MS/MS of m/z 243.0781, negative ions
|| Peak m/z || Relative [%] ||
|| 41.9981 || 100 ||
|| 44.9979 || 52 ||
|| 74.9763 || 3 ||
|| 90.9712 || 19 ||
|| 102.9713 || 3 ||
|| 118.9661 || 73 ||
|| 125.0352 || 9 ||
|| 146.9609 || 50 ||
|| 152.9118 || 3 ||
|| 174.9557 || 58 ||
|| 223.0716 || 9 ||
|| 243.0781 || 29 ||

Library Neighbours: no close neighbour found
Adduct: [M-H]-
Candidate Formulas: C6H18ClN4O2P (-0.9 ppm), C10H13FN2O4 (-2.3 ppm), C10H16ClF3O (+4.9 ppm); 10 CHNOPSFCl formulas within 5 ppm
Formula: C10H13FN2O4
Fragments: 223.0716 C10H11N2O4-; 125.0352 C5H5N2O2-; 41.9981 CNO-
Name: Alovudine
Smiles: Cc1cn(C2CC(F)C(CO)O2)c(=O)[nH]c1=O
Instrument: Orbitrap ID-X, MSn scans merged into one pseudo-MS2
Collision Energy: stepped or merged NCE 20/30/40/60
